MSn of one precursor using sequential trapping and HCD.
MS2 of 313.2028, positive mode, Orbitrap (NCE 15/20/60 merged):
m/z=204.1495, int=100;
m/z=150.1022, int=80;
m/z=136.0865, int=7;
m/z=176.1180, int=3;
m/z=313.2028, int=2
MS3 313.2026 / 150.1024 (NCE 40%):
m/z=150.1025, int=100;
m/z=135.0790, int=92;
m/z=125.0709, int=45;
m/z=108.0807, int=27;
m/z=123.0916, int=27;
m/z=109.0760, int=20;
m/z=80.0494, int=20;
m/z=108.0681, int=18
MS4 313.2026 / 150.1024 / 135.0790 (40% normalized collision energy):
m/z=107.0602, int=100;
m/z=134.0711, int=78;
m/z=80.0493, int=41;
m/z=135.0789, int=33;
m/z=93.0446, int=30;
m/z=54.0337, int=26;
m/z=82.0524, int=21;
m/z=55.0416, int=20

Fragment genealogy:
C18H25N4O+, minus C10H13NO gives C8H12N3+, minus CH3 gives C7H9N3+
Q: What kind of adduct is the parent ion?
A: [M+H]+
Q: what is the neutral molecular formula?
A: C18H24N4O
Q: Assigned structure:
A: CCc1cnc(N2CCCC(COc3ccnc(C)c3)C2)nc1
